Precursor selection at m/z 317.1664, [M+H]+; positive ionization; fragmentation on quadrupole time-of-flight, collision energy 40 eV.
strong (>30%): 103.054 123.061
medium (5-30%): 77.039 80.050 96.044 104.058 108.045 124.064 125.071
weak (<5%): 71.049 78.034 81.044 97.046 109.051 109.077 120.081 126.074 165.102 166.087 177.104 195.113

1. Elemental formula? C18H21FN2O2
2. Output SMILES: CC(NCc1ccnc(OC2CCOC2)c1)c1cccc(F)c1
